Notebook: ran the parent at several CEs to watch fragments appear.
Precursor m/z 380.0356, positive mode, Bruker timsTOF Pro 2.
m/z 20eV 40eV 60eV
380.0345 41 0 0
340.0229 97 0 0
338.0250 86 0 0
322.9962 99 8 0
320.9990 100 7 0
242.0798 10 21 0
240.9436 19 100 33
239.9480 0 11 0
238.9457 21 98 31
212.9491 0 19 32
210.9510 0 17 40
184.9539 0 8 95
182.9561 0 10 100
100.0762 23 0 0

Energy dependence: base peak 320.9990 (C12H10BrN4O2+) at low CE -> 182.9561 (C6H4BrN2+) at high CE.
Q: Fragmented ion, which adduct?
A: [M+H]+
Q: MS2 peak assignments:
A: 338.0250 C12H13BrN5O2+, 320.9990 C12H10BrN4O2+, 210.9510 C7H4BrN2O+, 182.9561 C6H4BrN2+, 100.0762 C5H10NO+
Q: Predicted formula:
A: C14H14BrN5O3
Q: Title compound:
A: N-{2-[5-(6-bromo-2-oxo-2,3-dihydro-1H-1,3-benzodiazol-4-yl)-1,2,4-oxadiazol-3-yl]propan-2-yl}acetamide
Q: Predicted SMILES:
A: CC(=O)NC(C)(C)c1noc(-c2cc(Br)cc3[nH]c(=O)[nH]c23)n1
